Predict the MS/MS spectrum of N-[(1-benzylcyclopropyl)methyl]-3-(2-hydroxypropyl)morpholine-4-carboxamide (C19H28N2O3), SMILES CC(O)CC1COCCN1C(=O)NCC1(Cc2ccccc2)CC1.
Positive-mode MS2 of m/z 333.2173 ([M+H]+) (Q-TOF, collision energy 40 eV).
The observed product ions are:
(72.0445 3) (C3H6NO+), (86.0602 100) (C4H8NO+), (91.0545 11) (C7H7+), (98.0968 4) (C6H12N+), (104.0711 11), (117.0700 4) (C9H9+), (128.1075 18) (C7H14NO+), (130.0505 17), (145.1015 9) (C11H13+), (146.1182 33) (C7H16NO2+)
Collision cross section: 177.4
